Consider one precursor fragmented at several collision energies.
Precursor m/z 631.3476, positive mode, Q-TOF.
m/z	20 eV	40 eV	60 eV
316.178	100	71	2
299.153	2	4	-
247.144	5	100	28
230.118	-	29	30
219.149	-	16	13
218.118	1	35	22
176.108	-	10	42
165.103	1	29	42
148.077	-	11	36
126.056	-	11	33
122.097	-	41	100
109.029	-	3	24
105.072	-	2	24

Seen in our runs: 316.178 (C16H22N5O2+) tops the low-energy scan, 122.097 (C8H12N+) tops the high-energy scan.
What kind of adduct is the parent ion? [2M+H]+
Chemical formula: C16H21N5O2
Connectivity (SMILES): C(=O)(NC1CCC2(CC1)CC2N)c1ccc(Cn2ccnn2)o1
